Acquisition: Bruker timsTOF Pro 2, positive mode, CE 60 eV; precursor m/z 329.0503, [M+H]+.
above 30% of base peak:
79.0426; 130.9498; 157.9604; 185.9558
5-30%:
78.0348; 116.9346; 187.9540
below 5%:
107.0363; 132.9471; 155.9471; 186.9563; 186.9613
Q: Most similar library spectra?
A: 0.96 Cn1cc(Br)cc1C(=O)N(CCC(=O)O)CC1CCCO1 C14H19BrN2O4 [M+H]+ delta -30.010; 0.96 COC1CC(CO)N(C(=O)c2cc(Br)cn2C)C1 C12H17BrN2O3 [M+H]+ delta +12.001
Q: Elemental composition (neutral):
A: C13H17BrN2O3
Q: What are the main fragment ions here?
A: 185.9558 C6H5BrNO+; 157.9604 C5H5BrN+; 79.0426 C5H5N+
Q: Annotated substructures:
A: carboxylic acid, amide, aryl bromide
Q: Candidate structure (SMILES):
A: CC(CN(C(=O)c1cc(Br)cn1C)C1CC1)C(=O)O
